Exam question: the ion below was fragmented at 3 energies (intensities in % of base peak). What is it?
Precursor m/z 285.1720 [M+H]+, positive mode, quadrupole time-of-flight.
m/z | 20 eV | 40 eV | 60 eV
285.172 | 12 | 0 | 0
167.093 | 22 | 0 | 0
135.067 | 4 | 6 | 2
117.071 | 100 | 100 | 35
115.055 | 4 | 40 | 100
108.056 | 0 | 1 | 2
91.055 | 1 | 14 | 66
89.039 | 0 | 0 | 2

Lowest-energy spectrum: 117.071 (C9H9+) on top. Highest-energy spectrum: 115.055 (C9H7+) on top.
FORMULA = C16H20N4O
SMILES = COC1CC(c2ncn[nH]2)N(CC=Cc2ccccc2)C1
